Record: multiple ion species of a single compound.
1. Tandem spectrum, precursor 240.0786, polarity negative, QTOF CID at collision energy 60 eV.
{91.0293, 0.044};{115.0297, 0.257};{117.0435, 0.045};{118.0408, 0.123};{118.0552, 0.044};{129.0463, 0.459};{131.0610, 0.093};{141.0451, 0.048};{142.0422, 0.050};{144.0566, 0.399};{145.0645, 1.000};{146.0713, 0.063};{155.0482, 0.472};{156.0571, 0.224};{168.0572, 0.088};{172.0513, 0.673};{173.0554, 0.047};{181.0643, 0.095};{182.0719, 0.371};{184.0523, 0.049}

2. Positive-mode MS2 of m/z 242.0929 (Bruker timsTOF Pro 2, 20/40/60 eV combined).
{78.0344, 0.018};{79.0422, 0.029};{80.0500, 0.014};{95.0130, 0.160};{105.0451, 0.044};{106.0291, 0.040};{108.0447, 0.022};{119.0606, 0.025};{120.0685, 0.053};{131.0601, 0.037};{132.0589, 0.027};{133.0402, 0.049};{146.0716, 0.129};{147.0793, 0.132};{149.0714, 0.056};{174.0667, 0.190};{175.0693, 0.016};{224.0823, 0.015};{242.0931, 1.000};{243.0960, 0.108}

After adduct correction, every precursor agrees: 241.0859 from 240.0786 as [M-H]-; 241.0856 from 242.0929 as [M+H]+.
- Which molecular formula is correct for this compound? C13H11N3O2
- Main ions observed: from the [M-H]- precursor, 182.0719 C11H8N3-, 172.0513 C9H6N3O-, 144.0566 C8H6N3-, 129.0463 C8H5N2-, 115.0297 C7H3N2-
- Candidate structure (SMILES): Cc1nc2cc(NC(=O)c3ccco3)ccc2[nH]1
- Name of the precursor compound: N-(2-methyl-1H-1,3-benzodiazol-5-yl)furan-2-carboxamide
